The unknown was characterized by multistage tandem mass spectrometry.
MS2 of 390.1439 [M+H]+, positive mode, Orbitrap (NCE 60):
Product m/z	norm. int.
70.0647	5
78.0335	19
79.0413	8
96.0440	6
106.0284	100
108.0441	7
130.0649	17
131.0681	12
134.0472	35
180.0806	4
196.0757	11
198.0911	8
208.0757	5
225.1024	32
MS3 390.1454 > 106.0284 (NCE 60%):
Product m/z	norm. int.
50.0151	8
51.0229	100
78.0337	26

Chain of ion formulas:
C22H20N3O4+ -(C16H16N2O3)-> C6H4NO+
Q: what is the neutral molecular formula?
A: C22H19N3O4
Q: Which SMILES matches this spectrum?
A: C(c1ccccc1)C(NC(=O)c1cccnc1)C(=O)Nc1ccc2c(c1)OCO2
